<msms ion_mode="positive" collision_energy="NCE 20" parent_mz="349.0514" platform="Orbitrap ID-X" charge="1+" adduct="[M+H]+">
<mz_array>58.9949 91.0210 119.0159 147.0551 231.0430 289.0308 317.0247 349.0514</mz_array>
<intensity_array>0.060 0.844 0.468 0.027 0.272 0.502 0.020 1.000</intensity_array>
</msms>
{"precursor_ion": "C15H14ClN4O2S+", "fragments": "289.0308 C13H10ClN4S+; 231.0430 C11H8ClN4+; 119.0159 C4H7O2S+; 91.0210 C3H7OS+; 58.9949 C2H3S+", "formula": "C15H13ClN4O2S", "groups": "ester; methoxy; thioether; benzene ring; aryl chloride", "smiles": "n12nc(SC(C)C(=O)OC)ccc1nnc2-c1ccc(Cl)cc1"}
